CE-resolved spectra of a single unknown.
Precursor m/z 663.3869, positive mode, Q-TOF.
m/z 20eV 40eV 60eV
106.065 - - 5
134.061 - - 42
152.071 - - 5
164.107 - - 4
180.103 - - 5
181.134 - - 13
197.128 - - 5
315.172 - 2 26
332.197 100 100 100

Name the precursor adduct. [2M+H]+
Q: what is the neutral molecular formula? C18H25N3O3
Assigned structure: CCc1cncc(C(=O)N2CCC(C3OCCC3C(N)=O)CC2)c1
